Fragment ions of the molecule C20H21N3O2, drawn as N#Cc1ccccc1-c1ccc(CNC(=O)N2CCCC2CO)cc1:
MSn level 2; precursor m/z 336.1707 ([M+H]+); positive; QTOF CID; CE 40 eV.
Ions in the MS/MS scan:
mass_to_charge = np.array([192.082, 102.092, 84.081, 128.071, 165.071, 85.065])
y = np.array([100, 61, 25, 7, 5, 4])
assignment = ["C14H10N+", "C5H12NO+", "C5H10N+", "C6H10NO2+", "C13H9+", "C5H9O+"]
